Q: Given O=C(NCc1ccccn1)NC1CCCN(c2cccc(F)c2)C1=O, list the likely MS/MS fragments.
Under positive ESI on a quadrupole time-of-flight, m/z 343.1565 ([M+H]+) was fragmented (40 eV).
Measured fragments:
70.0653(19) "C4H8N+"; 92.0496(78) "C6H6N+"; 135.0557(57) "C7H7N2O+"; 164.0875(38) "C10H11FN+"; 189.0988(25); 191.0694(19) "C9H9N3O2+"; 204.0773(100) "C10H10N3O2+"; 232.1080(16) "C12H14N3O2+"
CCS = 173.0
